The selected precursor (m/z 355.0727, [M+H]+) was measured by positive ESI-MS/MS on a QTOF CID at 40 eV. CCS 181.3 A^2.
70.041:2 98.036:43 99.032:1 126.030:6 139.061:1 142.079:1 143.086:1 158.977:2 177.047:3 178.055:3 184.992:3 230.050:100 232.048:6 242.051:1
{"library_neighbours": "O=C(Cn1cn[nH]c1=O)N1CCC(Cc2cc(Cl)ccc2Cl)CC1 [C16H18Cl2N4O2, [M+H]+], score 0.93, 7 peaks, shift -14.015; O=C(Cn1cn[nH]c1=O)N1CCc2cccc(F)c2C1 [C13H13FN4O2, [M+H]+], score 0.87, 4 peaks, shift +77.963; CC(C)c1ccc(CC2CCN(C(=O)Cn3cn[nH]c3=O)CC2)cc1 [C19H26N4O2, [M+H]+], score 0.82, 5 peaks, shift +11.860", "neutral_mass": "354.0650", "candidate_formulas": "C15H16Cl2N4O2 (+1.1 ppm), C16H13F3N2O2S (+1.2 ppm), C12H17Cl2FN4O3 (-2.1 ppm), C17H14F3O3P (+6.1 ppm); 142 CHNOPSFCl formulas within 10 ppm", "formula": "C15H16Cl2N4O2", "fragments": "230.050 C11H14Cl2N+; 184.992 C9H7Cl2+; 178.055 C11H11Cl+; 126.030 C4H4N3O2+; 98.036 C3H4N3O+", "smiles": "O=C(Cn1cn[nH]c1=O)N1CCC(c2c(Cl)cccc2Cl)CC1", "name": "4-{2-[4-(2,6-dichlorophenyl)piperidin-1-yl]-2-oxoethyl}-4,5-dihydro-1H-1,2,4-triazol-5-one"}
